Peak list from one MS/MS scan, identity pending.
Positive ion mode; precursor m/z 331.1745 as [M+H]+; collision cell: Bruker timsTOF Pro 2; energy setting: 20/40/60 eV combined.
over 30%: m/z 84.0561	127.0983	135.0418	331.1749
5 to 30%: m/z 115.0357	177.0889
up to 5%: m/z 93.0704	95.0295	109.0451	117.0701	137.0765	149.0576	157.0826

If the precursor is [M+H]+, then M = 331.1745 - 1.0073 = 330.1672 Da.
formula_candidates=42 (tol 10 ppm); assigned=C15H21F3N4O; error=+1.4 ppm; rdbe=6
Fragments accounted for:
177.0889 C9H12F3+, loss of C6H10N4O
135.0418 C6H6F3+, loss of C9H16N4O
127.0983 C5H11N4+, loss of C10H11F3O
115.0357 C6H5F2+, loss of C9H17FN4O
84.0561 C3H6N3+, loss of C12H16F3NO
Substructure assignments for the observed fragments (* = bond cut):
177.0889 *C1C2CCC(CC2)C1C(F)(F)F
127.0983 *N(C)Cc1nncn1C
84.0561 *c1nncn1C
Formula C15H21F3N4O - structure CN(Cc1nncn1C)C(=O)C1C2CCC(CC2)C1C(F)(F)F.
